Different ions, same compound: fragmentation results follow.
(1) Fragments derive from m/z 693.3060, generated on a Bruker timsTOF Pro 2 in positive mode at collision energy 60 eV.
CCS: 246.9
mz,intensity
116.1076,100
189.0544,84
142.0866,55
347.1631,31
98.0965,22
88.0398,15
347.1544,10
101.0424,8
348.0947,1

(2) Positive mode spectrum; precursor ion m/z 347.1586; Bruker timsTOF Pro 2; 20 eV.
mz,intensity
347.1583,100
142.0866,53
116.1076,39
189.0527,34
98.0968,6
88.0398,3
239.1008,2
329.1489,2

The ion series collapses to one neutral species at 346.1494 from 693.3060 as [2M+H]+, 346.1513 from 347.1586 as [M+H]+.
- What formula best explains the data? C16H21F3N2O3
- Main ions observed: from the [2M+H]+ precursor, 142.0866 C7H12NO2+, 116.1076 C6H14NO+, 98.0965 C6H12N+
- Proposed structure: COc1ccc(C(NC(=O)N2CCCC(CO)C2)C(F)(F)F)cc1
- Any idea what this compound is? 3-(hydroxymethyl)-N-[2,2,2-trifluoro-1-(4-methoxyphenyl)ethyl]piperidine-1-carboxamide
